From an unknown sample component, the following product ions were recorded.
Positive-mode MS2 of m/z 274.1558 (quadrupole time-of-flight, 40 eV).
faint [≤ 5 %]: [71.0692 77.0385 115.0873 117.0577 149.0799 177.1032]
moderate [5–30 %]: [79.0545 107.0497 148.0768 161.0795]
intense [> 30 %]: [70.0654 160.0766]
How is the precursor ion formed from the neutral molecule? [M+H]+
Identify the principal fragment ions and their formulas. 160.0766 C10H10NO+; 148.0768 C9H10NO+; 107.0497 C7H7O+; 70.0654 C4H8N+
m/z 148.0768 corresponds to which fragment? C9H10NO+
Give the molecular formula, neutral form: C15H19N3O2
What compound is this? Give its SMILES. Cc1cccc2oc(CCNC(=O)C3CCCN3)nc12
